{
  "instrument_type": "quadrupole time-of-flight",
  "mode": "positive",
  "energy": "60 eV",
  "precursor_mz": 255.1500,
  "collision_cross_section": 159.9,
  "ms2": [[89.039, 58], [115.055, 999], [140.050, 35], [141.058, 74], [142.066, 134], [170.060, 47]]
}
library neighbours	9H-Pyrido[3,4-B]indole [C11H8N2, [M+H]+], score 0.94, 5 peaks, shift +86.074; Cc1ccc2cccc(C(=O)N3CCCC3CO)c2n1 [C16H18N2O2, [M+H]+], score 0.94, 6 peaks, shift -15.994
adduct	[M+H]+
formula	C16H18N2O
rdbe	9
groups	amide, benzene ring
smiles	CCC1CN(C(=O)c2c[nH]cc2-c2ccccc2)C1
